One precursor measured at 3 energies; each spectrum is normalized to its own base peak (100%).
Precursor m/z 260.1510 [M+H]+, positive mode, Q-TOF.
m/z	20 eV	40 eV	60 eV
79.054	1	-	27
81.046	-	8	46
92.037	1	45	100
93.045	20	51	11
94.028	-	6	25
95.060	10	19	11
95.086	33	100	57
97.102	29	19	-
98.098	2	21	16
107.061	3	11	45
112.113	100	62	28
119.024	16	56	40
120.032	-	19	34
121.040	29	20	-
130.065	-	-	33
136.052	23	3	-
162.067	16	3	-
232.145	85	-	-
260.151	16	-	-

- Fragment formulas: 112.113 C7H14N+; 98.098 C6H12N+; 97.102 C7H13+; 95.086 C7H11+; 79.054 C6H7+
- Which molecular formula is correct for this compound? C13H17N5O
- Annotation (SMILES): CC1CCC(C)(C)N1C(=O)c1ccc2nnnn2c1
